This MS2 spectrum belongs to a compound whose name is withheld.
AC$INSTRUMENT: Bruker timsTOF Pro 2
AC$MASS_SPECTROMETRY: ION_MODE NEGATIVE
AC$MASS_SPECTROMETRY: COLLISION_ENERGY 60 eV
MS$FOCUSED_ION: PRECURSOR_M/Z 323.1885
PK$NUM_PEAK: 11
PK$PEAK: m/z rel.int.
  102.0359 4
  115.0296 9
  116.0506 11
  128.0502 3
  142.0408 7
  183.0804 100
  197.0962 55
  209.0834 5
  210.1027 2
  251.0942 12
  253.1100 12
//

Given [M-H]-, one obtains M = 323.1885 + 1.0073 = 324.1958 Da.
The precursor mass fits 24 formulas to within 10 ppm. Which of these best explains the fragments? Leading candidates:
C19H24N4O +2.4 ppm, 100%
C11H28N6O3S +4.4 ppm, 89%
C12H21FN10 +7.1 ppm, 98%
Fragment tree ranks C19H24N4O first (+2.4 ppm, RDBE 10).
Sub-formulas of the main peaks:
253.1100 C14H13N4O-, loss of C5H10
251.0942 C14H11N4O-, loss of C5H12
209.0834 C12H9N4-, loss of C7H14O
197.0962 C14H13O-, loss of C5H10N4
183.0804 C13H11O-, loss of C6H12N4
142.0408 C8H4N3-, loss of C11H19NO
In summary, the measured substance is CC(C)N(C(=O)c1ccc(-c2nc(C3CC3)n[nH]2)cc1)C1CCC1, of composition C19H24N4O.
